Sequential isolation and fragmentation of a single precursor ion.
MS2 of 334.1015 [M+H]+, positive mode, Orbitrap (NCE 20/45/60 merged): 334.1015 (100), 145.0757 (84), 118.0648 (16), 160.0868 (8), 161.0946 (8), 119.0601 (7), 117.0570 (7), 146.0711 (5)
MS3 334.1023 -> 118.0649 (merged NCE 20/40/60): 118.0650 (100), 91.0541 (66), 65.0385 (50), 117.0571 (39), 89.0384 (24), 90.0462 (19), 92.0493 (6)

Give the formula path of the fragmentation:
C16H17FN3O2S+ -(C8H9FN2O2S)-> C8H8N+
1. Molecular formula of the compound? C16H16FN3O2S
2. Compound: (5R,8S)-10-((4-fluoro-3-methylphenyl)sulfonyl)-6,7,8,9-tetrahydro-5H-5,8-epiminocyclohepta[d]pyrimidine
3. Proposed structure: Cc1cc(S(=O)(=O)N2C3CCC2c2cncnc2C3)ccc1F
